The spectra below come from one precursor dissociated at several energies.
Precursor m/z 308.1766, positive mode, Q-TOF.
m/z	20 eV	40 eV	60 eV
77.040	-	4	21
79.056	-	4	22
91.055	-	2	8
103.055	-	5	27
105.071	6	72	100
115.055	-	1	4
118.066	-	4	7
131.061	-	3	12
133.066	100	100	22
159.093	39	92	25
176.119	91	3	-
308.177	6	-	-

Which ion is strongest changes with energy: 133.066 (C9H9O+) at the low end, 105.071 (C8H9+) at the high end.
Give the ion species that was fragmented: [M+H]+. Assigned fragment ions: 176.119 C10H14N3+; 159.093 C10H11N2+; 133.066 C9H9O+; 131.061 C8H7N2+; 105.071 C8H9+; 103.055 C8H7+; 79.056 C6H7+; 77.040 C6H5+. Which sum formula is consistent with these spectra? C19H21N3O. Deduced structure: CCn1c(CNC2CCOc3ccccc32)nc2ccccc21.
